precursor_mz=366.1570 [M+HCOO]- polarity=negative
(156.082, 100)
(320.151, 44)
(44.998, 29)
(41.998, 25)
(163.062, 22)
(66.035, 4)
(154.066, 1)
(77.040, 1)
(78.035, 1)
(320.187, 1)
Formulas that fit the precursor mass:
C10H20F5N5O (0.0 ppm), C18H19N5O (-0.5 ppm), C17H23NO5 (+3.7 ppm), C15H25F2NO2S (+4.3 ppm), C7H22ClF2N9O (-5.0 ppm); 13 CHNOPSFCl formulas within 5 ppm
Composition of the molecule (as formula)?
C18H19N5O
Assign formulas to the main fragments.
320.151 C18H18N5O-, 163.062 C7H7N4O-, 156.082 C11H10N-, 66.035 C4H4N-, 41.998 CNO-
Propose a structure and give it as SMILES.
O=C(NCCNc1ncccn1)C(c1ccccc1)n1cccc1
Instrument:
Orbitrap ID-X, MSn scans merged into one pseudo-MS2
Collision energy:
NCE 15/20/40/60 merged
